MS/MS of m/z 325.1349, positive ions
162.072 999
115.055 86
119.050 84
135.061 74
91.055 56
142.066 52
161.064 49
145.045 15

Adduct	[M+H]+
Candidate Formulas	C19H17FN2O2 (+0.7 ppm), C9H18F2N8OS (-5.0 ppm), C12H22F2N4S2 (+6.9 ppm), C14H23F2O4P (-8.0 ppm); 48 CHNOPSFCl formulas within 10 ppm
Formula	C19H17FN2O2
Precursor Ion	C19H18FN2O2+
Diagnostic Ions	91.055 = benzyl/tropylium
Groups	amide, benzene ring, indole, aryl fluoride
Smiles	O=C(NCCc1c[nH]c2cc(F)ccc12)C1COc2ccccc21
Instrument	Bruker timsTOF Pro 2
Collision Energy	40 eV
Ccs	173.1
